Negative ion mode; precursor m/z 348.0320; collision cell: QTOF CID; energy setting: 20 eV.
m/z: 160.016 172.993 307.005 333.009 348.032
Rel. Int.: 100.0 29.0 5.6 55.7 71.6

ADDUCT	[M-H]-
FORMULA	C16H13Cl2N3O2
SMILES	Cc1noc2ncc(NC(=O)C(C)c3ccc(Cl)c(Cl)c3)cc12
